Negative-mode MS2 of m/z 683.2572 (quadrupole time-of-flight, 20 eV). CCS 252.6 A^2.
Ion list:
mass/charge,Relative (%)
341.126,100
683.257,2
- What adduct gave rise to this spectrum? [2M-H]-
- Deduce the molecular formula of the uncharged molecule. C17H18N4O4
